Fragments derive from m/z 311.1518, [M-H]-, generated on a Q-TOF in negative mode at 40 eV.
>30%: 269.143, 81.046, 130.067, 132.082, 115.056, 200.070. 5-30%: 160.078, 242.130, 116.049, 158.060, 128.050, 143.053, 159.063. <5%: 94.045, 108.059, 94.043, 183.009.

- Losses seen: C2H2O (ketene) to 269.143
- What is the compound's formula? C17H20N4O2
- Canonical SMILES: CC(=O)N1Cc2ccccc2CC1C(=O)NCc1ccnn1C
